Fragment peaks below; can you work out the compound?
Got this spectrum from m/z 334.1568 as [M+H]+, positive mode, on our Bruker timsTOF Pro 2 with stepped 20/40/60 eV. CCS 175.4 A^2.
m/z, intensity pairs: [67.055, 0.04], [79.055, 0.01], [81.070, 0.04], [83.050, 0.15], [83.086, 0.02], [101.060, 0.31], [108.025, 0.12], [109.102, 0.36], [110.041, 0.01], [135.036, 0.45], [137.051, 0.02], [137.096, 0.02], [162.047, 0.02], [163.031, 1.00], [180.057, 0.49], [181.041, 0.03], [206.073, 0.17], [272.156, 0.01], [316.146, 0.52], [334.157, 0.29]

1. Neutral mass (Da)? 333.1489
2. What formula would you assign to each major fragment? 316.146 C17H19FN3O2+; 180.057 C8H7FN3O+; 163.031 C8H4FN2O+
3. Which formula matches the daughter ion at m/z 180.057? C8H7FN3O+
4. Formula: C17H20FN3O3
5. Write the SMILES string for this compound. CC(NC(=O)c1ncc2c(F)cccn12)C1CC(C(=O)O)C1(C)C
